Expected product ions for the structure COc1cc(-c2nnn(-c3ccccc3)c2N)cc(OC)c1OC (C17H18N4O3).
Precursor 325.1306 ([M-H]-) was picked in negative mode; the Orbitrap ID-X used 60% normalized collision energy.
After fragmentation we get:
dominant, above 30% of base peak at m/z 117.045.
intermediate, 5-30% at m/z 134.000, 149.023 [C8H5O3-], 163.026, 175.014, 178.050, 295.082 [C15H11N4O3-].
